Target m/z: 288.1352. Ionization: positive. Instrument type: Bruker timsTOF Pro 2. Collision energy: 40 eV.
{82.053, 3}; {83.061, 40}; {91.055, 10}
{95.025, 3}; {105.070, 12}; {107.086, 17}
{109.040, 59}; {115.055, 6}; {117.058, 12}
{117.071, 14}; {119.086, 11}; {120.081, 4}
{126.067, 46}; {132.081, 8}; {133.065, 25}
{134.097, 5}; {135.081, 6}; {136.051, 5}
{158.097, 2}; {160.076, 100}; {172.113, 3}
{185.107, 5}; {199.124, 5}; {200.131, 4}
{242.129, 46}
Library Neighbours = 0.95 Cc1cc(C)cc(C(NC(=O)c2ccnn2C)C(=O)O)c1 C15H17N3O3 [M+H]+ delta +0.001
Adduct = [M+H]+
Formula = C15H17N3O3
Diagnostic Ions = 91.055 = benzyl/tropylium
Name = 2-(2,3-dimethylphenyl)-2-[(1-methyl-1H-pyrazol-5-yl)formamido]acetic acid
Smiles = Cc1cccc(C(NC(=O)c2ccnn2C)C(=O)O)c1C
